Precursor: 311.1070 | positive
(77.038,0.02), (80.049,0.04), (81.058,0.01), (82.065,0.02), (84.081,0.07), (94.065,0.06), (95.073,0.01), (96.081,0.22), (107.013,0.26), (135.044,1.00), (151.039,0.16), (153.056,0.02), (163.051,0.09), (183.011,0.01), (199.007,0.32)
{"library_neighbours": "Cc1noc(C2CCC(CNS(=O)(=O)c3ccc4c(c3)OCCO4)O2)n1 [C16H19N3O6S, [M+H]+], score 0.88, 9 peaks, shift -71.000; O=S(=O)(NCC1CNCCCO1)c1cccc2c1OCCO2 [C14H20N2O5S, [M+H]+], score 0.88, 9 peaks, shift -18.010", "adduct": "[M+H]+", "neutral_mass": "310.0987", "formula": "C14H18N2O4S", "fragments": "199.007 C8H7O4S+, 135.044 C8H7O2+, 107.013 C6H3O2+", "smiles": "O=S(=O)(c1ccc2c(c1)OCCO2)N1CC2CNCCC21", "instrument": "Bruker timsTOF Pro 2", "collision_energy": "40 eV", "ccs": "171.8"}
